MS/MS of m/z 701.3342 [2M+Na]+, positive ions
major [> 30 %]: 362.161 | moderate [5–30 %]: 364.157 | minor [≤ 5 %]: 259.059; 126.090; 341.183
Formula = C17H26ClN3O2
Rdbe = 6
Smiles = CC(CO)C(C)NC(=O)NC1CCCN(c2ccccc2Cl)C1
Instrument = Bruker timsTOF Pro 2
Collision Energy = 40 eV
Ccs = 265.0
